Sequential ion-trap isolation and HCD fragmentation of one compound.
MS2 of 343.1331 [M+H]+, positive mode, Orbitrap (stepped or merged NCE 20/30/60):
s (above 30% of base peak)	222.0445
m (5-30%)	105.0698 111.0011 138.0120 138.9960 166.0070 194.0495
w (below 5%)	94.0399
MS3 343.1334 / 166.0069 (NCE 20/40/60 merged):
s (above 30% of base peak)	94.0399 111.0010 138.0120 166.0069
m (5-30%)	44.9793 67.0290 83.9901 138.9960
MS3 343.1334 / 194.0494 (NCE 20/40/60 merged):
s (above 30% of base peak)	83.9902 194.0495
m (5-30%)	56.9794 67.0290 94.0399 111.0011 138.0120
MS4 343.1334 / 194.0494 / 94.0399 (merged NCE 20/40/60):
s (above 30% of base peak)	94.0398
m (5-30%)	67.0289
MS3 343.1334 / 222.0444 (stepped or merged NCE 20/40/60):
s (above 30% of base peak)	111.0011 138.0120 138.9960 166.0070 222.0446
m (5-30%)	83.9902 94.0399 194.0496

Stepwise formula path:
C16H19N6OS+, minus C9H11NO gives C7H8N5S+
C16H19N6OS+, minus C8H11N gives C8H8N5OS+
Q: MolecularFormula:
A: C16H18N6OS
Q: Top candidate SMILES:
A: CCn1nnc2c(SCC(=O)NCCc3ccccc3)ncnc21
